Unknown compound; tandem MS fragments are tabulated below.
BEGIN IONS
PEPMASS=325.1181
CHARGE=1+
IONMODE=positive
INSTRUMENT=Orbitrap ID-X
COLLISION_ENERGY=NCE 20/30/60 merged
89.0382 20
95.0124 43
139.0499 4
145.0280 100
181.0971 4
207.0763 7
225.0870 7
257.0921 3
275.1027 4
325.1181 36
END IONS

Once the [M+H]+ adduct is accounted for, M = 325.1181 - 1.0073 = 324.1108 Da.
Of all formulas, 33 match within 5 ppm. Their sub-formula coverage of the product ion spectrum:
C18H16N2O4 -0.6 ppm, 100%
C12H17N6O3P +2.6 ppm, 94%
C15H17FN2O5 -4.1 ppm, 98%
Coverage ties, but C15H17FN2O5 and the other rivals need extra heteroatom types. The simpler C18H16N2O4 is right (-0.6 ppm; RDBE 12).
With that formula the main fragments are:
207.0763 C10H11N2O3+, loss of C8H6O
145.0280 C9H5O2+, loss of C9H12N2O2
139.0499 C6H7N2O2+, loss of C12H10O2
95.0124 C5H3O2+, loss of C13H14N2O2
89.0382 C7H5+, loss of C11H12N2O4
Compound: O=C(c1ccco1)N1CCN(C(=O)c2cc3ccccc3o2)CC1; Formula: C18H16N2O4
